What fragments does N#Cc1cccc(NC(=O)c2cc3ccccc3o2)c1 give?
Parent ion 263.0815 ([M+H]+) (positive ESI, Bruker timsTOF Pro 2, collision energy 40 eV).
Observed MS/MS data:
strong (>30%): 89.0393 145.0293
medium (5-30%): 91.0549 102.0344 117.0453
weak (<5%): 90.0343
